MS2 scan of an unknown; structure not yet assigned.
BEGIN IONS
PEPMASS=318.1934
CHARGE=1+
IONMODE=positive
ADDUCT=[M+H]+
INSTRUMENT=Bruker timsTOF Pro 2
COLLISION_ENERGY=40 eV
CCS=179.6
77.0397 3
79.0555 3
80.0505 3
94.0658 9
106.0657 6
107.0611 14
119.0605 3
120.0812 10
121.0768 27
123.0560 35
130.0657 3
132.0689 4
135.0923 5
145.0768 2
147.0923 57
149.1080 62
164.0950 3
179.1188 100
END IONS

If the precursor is [M+H]+, then M = 318.1934 - 1.0073 = 317.1861 Da.
Of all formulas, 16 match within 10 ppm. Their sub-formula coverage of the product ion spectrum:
C13H24FN5O3 -0.6 ppm, 81%
C14H28N3O3P -2.2 ppm, 80%
C16H23N5O2 +3.0 ppm, 97%
Consensus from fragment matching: C16H23N5O2 (+3.0 ppm error, RDBE 8).
Reading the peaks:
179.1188 C10H15N2O+, loss of C6H9N3O
149.1080 C9H13N2+, loss of C7H11N3O2
147.0923 C9H11N2+, loss of C7H13N3O2
123.0560 C6H7N2O+, loss of C10H17N3O
121.0768 C7H9N2+, loss of C9H15N3O2
120.0812 C8H10N+, loss of C8H14N4O2
107.0611 C6H7N2+, loss of C10H17N3O2
Annotated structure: N-[1-(2-methoxyethyl)-4,5,6,7-tetrahydro-1H-indazol-7-yl]-2,5-dimethyl-1H-imidazole-4-carboxamide (C16H23N5O2), COCCn1ncc2c1C(NC(=O)c1nc(C)[nH]c1C)CCC2
